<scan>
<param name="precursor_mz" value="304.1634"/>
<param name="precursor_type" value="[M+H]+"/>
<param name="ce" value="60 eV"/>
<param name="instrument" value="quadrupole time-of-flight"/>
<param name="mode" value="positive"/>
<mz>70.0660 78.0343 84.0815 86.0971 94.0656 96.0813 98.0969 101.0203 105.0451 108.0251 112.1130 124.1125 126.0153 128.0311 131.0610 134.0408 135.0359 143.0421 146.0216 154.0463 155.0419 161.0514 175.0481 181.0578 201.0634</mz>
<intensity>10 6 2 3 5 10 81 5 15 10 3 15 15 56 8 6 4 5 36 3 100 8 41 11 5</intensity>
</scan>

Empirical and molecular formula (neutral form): C14H20F3N3O
SMILES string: OC(CNc1cccc(C(F)(F)F)n1)CN1CCCCC1
